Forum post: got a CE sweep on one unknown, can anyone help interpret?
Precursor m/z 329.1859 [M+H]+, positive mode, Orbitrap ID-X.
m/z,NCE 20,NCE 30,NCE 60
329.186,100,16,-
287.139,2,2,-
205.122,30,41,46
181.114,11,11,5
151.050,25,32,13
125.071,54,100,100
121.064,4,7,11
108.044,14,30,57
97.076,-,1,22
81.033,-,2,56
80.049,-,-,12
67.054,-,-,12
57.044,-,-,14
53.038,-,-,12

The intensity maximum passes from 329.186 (C19H25N2O3+) at low energy to 125.071 (C6H9N2O+) at high energy.
1. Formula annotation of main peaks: 205.122 C13H17O2+; 151.050 C7H7N2O2+; 125.071 C6H9N2O+; 108.044 C6H6NO+; 97.076 C5H9N2+; 80.049 C5H6N+; 57.044 C2H5N2+
2. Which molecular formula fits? C19H24N2O3
3. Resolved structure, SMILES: N(NC(=O)c1cc(C(C)C)cc(C(C)C)c1O)=C(C)c1ccco1
